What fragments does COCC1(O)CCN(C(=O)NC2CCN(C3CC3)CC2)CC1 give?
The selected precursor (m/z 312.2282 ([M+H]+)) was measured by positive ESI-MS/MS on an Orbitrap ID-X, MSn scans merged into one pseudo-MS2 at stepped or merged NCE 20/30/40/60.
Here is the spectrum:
Tall: 96.081 [C6H10N+] 124.112 [C8H14N+] 167.118 [C9H15N2O+]. Medium: 41.039 [C3H5+] 55.054 [C4H7+] 56.049 [C3H6N+] 67.054 [C5H7+] 68.049 [C4H6N+] 70.065 [C4H8N+] 80.049 [C5H6N+] 81.057 [C5H7N+] 82.065 [C5H8N+] 125.071 [C6H9N2O+] 128.107 [C7H14NO+] 146.117 [C7H16NO2+] 312.229 [C16H30N3O3+].
